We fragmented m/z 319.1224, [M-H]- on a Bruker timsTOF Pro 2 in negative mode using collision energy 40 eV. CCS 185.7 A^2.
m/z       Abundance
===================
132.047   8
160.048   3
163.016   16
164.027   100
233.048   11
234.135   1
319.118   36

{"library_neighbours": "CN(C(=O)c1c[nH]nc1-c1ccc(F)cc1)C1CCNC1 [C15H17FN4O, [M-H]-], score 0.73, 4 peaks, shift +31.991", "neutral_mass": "320.1292", "formula": "C17H21ClN2O2", "smiles": "CC1CC(CO)CCN1C(=O)c1cc2cc(Cl)cc(C)c2[nH]1"}
